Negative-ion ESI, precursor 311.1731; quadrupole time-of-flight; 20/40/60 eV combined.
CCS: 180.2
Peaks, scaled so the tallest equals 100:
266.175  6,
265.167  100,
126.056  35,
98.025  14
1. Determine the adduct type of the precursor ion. [M+HCOO]-
2. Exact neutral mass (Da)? 266.1743
3. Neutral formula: C13H22N4O2
4. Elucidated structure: c1(C(C)C)nn(C)cc1NC(=O)NC1(CO)CCC1
